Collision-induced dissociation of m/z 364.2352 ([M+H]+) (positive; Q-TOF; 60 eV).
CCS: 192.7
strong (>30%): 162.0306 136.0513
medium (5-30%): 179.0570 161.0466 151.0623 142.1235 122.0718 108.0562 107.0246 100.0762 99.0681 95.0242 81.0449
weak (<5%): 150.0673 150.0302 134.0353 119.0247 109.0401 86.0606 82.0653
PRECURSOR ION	C18H30N5O3+
FRAGMENTS	179.0570 C7H7N4O2+, 162.0306 C7H4N3O2+, 161.0466 C7H5N4O+, 151.0623 C6H7N4O+, 142.1235 C8H16NO+
FORMULA	C18H29N5O3
RDBE	7
SMILES	CCCCn1c(=O)[nH]c(=O)c2c1nc(CN1CCOC(C(C)C)C1)n2C
